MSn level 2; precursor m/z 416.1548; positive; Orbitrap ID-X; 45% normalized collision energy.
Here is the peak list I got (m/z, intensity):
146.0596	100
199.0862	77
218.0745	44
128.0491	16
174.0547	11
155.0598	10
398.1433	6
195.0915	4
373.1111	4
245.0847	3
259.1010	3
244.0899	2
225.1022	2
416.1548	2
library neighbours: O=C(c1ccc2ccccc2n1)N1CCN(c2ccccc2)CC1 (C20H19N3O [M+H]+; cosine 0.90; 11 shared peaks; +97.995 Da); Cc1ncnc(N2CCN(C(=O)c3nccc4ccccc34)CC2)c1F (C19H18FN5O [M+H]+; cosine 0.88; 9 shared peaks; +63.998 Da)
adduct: [M+H]+
formula: C23H21N5OS
fragments: 218.0745 C11H12N3S+; 199.0862 C12H11N2O+; 128.0491 C9H6N+
smiles: C1CN(c2ccc(-c3nc(C)cs3)cn2)CCN1C(=O)c1ccc2ccccc2n1
name: 2-{4-[5-(4-METHYL-1,3-THIAZOL-2-YL)PYRIDIN-2-YL]PIPERAZINE-1-CARBONYL}QUINOLINE
